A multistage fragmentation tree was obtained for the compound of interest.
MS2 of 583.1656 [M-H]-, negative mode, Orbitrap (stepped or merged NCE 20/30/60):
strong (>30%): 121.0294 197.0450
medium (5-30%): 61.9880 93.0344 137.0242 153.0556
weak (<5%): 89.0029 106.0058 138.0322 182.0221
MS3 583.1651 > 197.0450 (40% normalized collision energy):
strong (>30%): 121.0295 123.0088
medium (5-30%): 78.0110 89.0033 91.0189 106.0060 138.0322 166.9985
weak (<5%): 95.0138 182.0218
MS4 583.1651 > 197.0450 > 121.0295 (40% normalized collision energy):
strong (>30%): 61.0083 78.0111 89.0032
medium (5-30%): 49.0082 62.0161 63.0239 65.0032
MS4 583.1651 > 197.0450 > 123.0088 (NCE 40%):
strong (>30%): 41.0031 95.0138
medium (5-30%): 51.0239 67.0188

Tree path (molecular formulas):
C26H31O15- -(C17H22O10)-> C9H9O5- -(C2H4O3)-> C7H5O2-
C26H31O15- -(C17H22O10)-> C9H9O5- -(C3H6O2)-> C6H3O3-
Formula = C26H32O15
Class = Tannins / Hydrolyzable tannins
Smiles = COc1cc(C(=O)OCC2(O)COC(OC3C(Oc4ccc(O)cc4)OC(CO)C(O)C3O)C2O)cc(OC)c1O
Name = Seguinoside F
